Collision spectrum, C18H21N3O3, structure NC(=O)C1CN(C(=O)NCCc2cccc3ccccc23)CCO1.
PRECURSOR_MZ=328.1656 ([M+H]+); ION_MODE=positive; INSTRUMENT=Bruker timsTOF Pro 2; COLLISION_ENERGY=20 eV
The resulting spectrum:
S (>30%) | 131.0819 [C5H11N2O2+],328.1659 [C18H22N3O3+]
M (5-30%) | 86.0607 [C4H8NO+],129.0664 [C5H9N2O2+],155.0858 [C12H11+],283.1448 [C17H19N2O2+]
W (<5%) | 172.1129 [C12H14N+]
Ion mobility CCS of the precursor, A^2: 168.7
